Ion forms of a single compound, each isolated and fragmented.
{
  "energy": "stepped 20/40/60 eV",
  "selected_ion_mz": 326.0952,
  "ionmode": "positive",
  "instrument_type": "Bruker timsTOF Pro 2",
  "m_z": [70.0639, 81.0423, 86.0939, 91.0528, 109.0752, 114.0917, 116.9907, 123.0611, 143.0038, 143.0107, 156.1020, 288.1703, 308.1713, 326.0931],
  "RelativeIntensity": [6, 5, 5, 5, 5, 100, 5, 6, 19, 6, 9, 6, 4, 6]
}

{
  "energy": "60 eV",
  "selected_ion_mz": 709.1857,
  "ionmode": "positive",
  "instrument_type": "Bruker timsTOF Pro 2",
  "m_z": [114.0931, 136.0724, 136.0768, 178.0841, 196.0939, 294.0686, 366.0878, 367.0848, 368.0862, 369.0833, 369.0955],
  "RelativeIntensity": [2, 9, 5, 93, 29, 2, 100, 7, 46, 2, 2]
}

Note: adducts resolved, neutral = 343.0985 from 326.0952 as [M+H-H2O]+; 343.0982 from 709.1857 as [2M+Na]+.
Question: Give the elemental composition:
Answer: C16H19ClFNO4
Question: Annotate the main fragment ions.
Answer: from the [M+H-H2O]+ precursor, 156.1020 C8H14NO2+, 114.0917 C6H12NO+, 91.0528 C7H7+, 70.0639 C4H8N+
Question: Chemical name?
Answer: 3-[2-(2-chloro-6-fluorophenyl)-N-[(oxolan-2-yl)methyl]acetamido]propanoic acid
Question: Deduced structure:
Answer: O=C(O)CCN(CC1CCCO1)C(=O)Cc1c(F)cccc1Cl
